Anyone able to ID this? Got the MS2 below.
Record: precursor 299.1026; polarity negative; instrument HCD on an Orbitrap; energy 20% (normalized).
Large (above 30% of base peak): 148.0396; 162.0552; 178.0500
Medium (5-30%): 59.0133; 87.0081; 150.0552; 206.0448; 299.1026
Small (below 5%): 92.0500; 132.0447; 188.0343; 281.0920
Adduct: [M-H]-
Formula: C16H16N2O4
Smiles: O=C(Nc1ccccc1)C(O)C(O)C(=O)Nc1ccccc1
